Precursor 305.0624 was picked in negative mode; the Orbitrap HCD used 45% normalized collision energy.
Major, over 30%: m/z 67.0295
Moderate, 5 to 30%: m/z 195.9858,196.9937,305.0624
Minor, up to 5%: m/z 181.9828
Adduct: [M-H]-
Formula: C14H15ClN4S
Smiles: Cc1cc(Cl)cc2sc(NCCCn3ccnc3)nc12
